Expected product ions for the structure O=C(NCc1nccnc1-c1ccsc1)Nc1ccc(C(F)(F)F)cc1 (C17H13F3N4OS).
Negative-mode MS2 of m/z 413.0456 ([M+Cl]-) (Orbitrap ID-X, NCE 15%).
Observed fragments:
mass	160.038	190.044	216.024	377.068	413.045
Rel. Int.	66	7	90	100	51
